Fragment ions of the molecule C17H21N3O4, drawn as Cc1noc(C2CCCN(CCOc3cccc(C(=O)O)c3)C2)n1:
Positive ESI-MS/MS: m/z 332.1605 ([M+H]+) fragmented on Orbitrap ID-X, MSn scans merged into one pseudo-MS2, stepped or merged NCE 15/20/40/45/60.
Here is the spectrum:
# MAJOR (> 30 %)
332.160
# MODERATE (5–30 %)
68.049	70.065	82.065	83.073	96.081	110.096	194.129	248.128
# MINOR (≤ 5 %)
108.081	208.097	314.150
